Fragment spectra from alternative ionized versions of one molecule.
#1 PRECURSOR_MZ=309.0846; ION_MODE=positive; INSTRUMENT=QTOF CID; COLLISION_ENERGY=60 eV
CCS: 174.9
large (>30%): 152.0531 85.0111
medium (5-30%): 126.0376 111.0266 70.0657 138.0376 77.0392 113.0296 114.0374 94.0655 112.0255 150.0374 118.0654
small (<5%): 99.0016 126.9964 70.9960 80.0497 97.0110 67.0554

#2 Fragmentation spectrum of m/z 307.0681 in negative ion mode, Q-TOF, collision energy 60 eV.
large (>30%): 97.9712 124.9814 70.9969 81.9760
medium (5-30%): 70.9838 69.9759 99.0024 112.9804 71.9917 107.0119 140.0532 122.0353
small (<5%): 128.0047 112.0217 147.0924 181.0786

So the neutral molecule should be 308.0773 from 309.0846 as [M+H]+; 308.0754 from 307.0681 as [M-H]-.
- Neutral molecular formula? C13H16N4OS2
- Major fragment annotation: from the [M-H]- precursor, 140.0532 C7H10NS-; 128.0047 C4H4N2OS-; 124.9814 C4HN2OS-; 99.0024 C3H3N2S-; 81.9760 C3NS-
- Exam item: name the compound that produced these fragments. 3-methyl-3-(2-methyl-4,5,6,7-tetrahydro-1,3-benzothiazol-7-yl)-1-(1,2-thiazol-4-yl)urea
- Inferred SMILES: Cc1nc2c(s1)C(N(C)C(=O)Nc1cnsc1)CCC2
